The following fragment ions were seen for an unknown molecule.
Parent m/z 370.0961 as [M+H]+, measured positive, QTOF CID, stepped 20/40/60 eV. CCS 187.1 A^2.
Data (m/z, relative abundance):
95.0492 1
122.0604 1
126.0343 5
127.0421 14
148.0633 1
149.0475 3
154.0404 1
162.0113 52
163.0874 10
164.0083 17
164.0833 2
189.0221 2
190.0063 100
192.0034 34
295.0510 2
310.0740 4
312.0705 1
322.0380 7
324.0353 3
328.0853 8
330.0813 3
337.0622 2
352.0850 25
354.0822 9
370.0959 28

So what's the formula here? C19H16ClN3O3. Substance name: 6-chloro-N-(3-acetamido-4-methoxyphenyl)quinoline-8-carboxamide. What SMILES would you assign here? COc1ccc(NC(=O)c2cc(Cl)cc3cccnc23)cc1NC(C)=O.
